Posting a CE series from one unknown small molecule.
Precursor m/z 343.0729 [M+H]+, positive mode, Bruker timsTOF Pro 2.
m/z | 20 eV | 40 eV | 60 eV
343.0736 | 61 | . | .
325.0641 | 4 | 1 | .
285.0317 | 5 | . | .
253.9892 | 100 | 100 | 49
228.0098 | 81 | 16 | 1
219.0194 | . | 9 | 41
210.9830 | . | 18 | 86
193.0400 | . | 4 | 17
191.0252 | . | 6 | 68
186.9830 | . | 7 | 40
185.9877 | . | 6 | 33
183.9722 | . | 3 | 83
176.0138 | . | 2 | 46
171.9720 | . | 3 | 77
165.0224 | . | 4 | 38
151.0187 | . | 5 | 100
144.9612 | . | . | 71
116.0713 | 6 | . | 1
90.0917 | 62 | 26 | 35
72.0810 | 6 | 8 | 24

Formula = C14H16Cl2N4O2
Smiles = CC(CO)N(C)C(=O)Nc1ccn(-c2ccc(Cl)cc2Cl)n1
